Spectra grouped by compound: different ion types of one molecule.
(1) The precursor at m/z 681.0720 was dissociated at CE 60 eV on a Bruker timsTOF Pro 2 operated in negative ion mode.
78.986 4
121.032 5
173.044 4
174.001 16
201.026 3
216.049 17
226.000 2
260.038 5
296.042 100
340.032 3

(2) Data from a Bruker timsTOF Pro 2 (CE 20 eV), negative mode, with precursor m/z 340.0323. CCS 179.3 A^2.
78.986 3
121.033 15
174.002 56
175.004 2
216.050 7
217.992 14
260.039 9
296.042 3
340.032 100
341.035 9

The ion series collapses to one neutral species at 341.0396 from 681.0720 as [2M-H]-, 341.0396 from 340.0323 as [M-H]-.
{"formula": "C14H15NO5S2", "fragments": "from the [2M-H]- precursor, 296.042 C13H14NO3S2-, 260.038 C13H10NO3S-, 216.049 C12H10NOS-, 174.001 C9H4NOS-, 121.032 C4H9O2S-", "smiles": "c1(C(=O)O)cc2cc(NC(=O)C(C)(C)S(C)(=O)=O)ccc2s1"}
